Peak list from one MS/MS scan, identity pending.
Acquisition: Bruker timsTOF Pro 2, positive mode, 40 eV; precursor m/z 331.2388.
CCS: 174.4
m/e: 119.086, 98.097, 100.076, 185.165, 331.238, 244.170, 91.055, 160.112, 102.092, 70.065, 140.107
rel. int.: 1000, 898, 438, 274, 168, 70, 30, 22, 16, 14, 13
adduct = [M+H]+
formula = C20H30N2O2
smiles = Cc1ccc(C)c(CC(=O)N2CCCC(CN3CCOCC3)C2)c1
